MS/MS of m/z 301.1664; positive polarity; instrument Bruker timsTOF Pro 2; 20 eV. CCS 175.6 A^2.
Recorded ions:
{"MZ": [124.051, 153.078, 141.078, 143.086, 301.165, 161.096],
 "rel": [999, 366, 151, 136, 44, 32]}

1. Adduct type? [M+H]+
2. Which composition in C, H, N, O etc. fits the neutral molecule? C16H20N4O2
3. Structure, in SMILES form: C(=O)(NCC1CCOC1c1ccccc1)Nc1cnn(C)c1
